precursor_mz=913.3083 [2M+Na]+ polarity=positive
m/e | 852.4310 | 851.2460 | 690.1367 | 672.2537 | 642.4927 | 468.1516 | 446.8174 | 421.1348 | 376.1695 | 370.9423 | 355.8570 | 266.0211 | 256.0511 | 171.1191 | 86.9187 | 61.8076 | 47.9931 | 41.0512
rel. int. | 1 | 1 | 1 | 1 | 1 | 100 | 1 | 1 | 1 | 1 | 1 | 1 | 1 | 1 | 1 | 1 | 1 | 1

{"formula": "C21H27N5O2S2", "precursor_ion": "C42H54N10NaO4S4+", "smiles": "O=c1[nH]c(CSC(C)C(=O)N2CCCCC2c2cnn(C)c2)nc2sc(C)c(C)c12", "instrument": "Bruker timsTOF Pro 2", "collision_energy": "60 eV", "ccs": "283.2"}
